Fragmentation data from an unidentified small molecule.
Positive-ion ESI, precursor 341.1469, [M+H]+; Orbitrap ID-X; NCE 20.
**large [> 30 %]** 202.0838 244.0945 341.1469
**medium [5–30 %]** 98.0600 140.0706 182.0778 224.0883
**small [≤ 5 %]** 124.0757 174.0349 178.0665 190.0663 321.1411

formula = C17H19F3N2O2
smiles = N1C(=O)CCCC1CC(=O)N1CCc2cccc(C(F)(F)F)c2C1
